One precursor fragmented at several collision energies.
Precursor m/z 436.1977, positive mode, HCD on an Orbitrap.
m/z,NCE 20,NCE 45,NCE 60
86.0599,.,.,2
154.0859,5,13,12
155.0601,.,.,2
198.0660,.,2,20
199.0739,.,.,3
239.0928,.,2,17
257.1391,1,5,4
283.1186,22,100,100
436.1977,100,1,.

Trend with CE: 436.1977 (C23H26N5O4+) dominant early, 283.1186 (C15H15N4O2+) dominant late.
Determine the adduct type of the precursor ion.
[M+H]+
Identify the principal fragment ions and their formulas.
283.1186 C15H15N4O2+, 239.0928 C13H11N4O+, 198.0660 C11H8N3O+, 154.0859 C8H12NO2+
Elemental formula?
C23H25N5O4
SMILES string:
c1(N2CCOCC2)ccc(-c2cccc(NC(=O)Nc3cc(OC)cc(OC)c3)c2)nn1
Chemical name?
3-(3,5-DIMETHOXYPHENYL)-1-{3-[6-(MORPHOLIN-4-YL)PYRIDAZIN-3-YL]PHENYL}UREA
